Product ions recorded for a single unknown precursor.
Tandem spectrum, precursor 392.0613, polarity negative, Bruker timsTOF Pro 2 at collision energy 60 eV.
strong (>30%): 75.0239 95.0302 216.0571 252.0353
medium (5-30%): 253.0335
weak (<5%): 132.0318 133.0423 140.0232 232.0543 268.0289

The [M-H]- assignment implies a neutral mass of 392.0613 + 1.0073 = 393.0686 Da.
How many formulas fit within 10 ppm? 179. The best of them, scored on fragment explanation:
C16H10F3N5O4 +0.2 ppm, 100%
C14H13ClFN9S -0.4 ppm, 100%
C11H16FN7O4S2 -0.9 ppm, 100%
C21H13ClFN3O2 +1.4 ppm, 100%
C14H15N7O3S2 +2.0 ppm, 100%
In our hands C21H13ClFN3O2 and C16H10F3N5O4 covered the product ions equally; we went with C21H13ClFN3O2 (+1.4 ppm, RDBE 16).
Breaking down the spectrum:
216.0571 C14H6N3-, loss of C7H6ClFO2
95.0302 C6H4F-, loss of C15H8ClN3O2
75.0239 C6H3-, loss of C15H9ClFN3O2
Structural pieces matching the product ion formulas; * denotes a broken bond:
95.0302 *c1ccc(F)cc1
75.0239 *c1ccc(*)cc1
The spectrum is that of N-[5-chloro-2-(3-oxo-3,4-dihydroquinoxalin-2-yl)phenyl]-4-fluorobenzamide, C21H13ClFN3O2, SMILES O=C(Nc1cc(Cl)ccc1-c1nc2ccccc2[nH]c1=O)c1ccc(F)cc1.
